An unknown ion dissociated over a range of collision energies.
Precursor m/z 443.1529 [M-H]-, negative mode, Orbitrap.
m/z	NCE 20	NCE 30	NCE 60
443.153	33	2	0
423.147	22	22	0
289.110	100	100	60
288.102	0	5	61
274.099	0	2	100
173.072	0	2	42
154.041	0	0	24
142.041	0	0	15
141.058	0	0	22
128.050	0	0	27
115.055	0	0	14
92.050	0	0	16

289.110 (C17H13N4O-) is most intense at low collision energy but is overtaken by 274.099 (C17H12N3O-) at high collision energy.
Write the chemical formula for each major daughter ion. 423.147 C25H19N4O3-; 289.110 C17H13N4O-; 274.099 C17H12N3O-; 173.072 C10H9N2O-; 92.050 C6H6N-. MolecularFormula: C25H21FN4O3. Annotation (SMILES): n1(-c2ccccc2)[nH]c(C)c(C(=NNC(=O)c2cccc(OC)c2)c2ccccc2F)c1=O.
